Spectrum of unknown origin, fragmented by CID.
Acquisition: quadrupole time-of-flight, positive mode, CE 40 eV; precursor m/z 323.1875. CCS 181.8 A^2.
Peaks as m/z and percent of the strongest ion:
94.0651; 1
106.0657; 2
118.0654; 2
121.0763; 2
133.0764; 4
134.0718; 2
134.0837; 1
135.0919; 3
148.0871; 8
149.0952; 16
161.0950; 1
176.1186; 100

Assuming [M+H]+, subtracting the adduct gives 323.1875 - 1.0073 = 322.1802 Da for the neutral.
Of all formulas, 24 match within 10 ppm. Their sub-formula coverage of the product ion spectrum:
C16H23FN4O2 -0.9 ppm, 100%
C17H27N2O2P -2.5 ppm, 100%
C19H22N4O +2.7 ppm, 100%
C18H27ClN2O -3.0 ppm, 100%
C12H19FN10 +7.5 ppm, 100%
Tie-break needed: C19H22N4O = C12H19FN10 on fragment coverage. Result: C19H22N4O (+2.7 ppm, RDBE 11).
Key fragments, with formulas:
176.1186 C10H14N3+, loss of C9H9NO
148.0871 C8H10N3+, loss of C11H13NO
135.0919 C8H11N2+, loss of C11H12N2O
133.0764 C8H9N2+, loss of C11H14N2O
Answer: 1-(2,3-dihydro-1H-indol-1-yl)-2-{2-methyl-5H,6H,7H,8H-pyrido[3,4-d]pyrimidin-7-yl}propan-1-one; C19H22N4O; Cc1ncc2c(n1)CN(C(C)C(=O)N1CCc3ccccc31)CC2
WARNING: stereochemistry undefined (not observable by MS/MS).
